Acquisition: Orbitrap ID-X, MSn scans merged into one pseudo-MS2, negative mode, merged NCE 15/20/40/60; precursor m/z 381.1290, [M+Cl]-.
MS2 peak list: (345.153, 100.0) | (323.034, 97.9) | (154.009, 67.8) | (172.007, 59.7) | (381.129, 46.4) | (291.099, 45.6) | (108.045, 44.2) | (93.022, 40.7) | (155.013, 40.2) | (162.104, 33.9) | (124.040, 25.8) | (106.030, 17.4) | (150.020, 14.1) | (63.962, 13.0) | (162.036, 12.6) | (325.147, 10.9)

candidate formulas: C13H20F6N4 (+1.1 ppm), C13H29ClFN2O3P (+2.2 ppm), C18H20F2N4O (-2.7 ppm), C12H28ClFN4O2S (-2.8 ppm); 28 CHNOPSFCl formulas within 5 ppm
formula: C18H20F2N4O
precursor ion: C18H20ClF2N4O-
neutral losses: ClH (hydrogen chloride) to 345.153
smiles: C1(c2cc3n(n2)CCN(C(=O)NC(c2ccccc2)C(F)F)C3)CC1
